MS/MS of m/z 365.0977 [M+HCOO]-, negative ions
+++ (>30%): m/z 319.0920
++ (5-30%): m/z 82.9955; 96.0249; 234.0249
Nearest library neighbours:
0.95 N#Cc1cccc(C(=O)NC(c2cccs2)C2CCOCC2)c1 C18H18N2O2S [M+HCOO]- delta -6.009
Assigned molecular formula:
C16H17FN2O2S
PRECURSOR_FORMULA:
C17H18FN2O4S-
What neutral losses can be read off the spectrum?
CH2O2 (formic acid from the adduct) to 319.0920
What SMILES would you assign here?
O=C(NC(c1cccs1)C1CCOCC1)c1cncc(F)c1
Instrument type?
Orbitrap ID-X
CE:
NCE 15/20/60 merged
